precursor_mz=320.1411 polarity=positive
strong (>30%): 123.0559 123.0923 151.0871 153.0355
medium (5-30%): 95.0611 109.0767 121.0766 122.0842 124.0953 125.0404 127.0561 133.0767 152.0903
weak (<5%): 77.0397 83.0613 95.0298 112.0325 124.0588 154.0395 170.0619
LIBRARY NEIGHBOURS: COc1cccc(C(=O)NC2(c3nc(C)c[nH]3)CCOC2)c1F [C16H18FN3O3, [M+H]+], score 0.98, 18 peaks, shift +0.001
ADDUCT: [M+H]+
CANDIDATE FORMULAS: C16H18FN3O3 (+1.9 ppm), C9H15F2N9O2 (+6.7 ppm), C11H24F3N3S2 (-8.0 ppm); 43 CHNOPSFCl formulas within 10 ppm
FORMULA: C16H18FN3O3
FRAGMENTS: 153.0355 C8H6FO2+, 151.0871 C8H11N2O+, 122.0842 C7H10N2+
RDBE: 9
SMILES: COc1cc(C(=O)NC2(c3nc(C)c[nH]3)CCOC2)ccc1F
INSTRUMENT: Bruker timsTOF Pro 2
COLLISION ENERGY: 40 eV
CCS: 177.7
